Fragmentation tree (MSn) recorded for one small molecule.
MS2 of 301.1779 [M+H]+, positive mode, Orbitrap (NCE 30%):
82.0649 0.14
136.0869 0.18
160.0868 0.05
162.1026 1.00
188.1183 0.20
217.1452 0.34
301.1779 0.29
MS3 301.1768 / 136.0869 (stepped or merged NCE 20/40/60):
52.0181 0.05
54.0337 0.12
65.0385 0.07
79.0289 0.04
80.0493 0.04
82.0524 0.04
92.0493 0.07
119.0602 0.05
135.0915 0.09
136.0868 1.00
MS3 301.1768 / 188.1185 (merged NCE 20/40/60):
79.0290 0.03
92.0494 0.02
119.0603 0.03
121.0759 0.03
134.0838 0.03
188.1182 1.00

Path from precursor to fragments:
C15H21N6O+, minus C8H11N3O gives C7H10N3+
C15H21N6O+, minus C4H7N3O gives C11H14N3+
What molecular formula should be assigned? C15H20N6O
Enter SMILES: Cc1nc(CN2CCN(c3ccc(C4CC4)nn3)CC2)no1
